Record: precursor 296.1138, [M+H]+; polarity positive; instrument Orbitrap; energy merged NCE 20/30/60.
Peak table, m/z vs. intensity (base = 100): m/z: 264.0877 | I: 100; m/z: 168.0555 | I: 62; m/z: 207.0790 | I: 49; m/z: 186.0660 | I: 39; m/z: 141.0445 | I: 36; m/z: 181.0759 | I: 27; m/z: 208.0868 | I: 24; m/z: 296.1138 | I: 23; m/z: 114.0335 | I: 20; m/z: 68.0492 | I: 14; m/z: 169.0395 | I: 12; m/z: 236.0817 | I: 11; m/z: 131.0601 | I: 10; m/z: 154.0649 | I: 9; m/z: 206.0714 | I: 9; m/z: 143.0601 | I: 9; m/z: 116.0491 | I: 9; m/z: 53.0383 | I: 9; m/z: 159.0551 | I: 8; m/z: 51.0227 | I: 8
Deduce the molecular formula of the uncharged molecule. C15H13N5O2. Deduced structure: COCC#CCn1cnc2c(nnn2-c2ccccc2)c1=O.
